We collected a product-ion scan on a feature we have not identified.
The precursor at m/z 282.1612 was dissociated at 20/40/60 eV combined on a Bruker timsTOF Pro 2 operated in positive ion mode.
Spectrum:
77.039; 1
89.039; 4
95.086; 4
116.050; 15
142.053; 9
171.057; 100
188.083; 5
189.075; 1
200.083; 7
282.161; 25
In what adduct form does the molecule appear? [M+H]+
Formula: C17H19N3O
Functional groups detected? amide; benzene ring; pyrrolidine; pyrazole
Structure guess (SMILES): O=C(c1ccn(-c2ccccc2)n1)N1CCCC12CCC2
